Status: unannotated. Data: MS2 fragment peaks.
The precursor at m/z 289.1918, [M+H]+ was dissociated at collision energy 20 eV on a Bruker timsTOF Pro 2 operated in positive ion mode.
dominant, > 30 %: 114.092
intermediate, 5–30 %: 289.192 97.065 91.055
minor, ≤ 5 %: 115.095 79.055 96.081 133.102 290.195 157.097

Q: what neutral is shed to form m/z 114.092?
C11H13NO
Deduce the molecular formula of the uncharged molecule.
C17H24N2O2
Total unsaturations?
7
What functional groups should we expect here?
urea, benzene ring
SMILES:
C1CC2CC(NC(=O)NC(CCC)c3ccccc3)C1O2
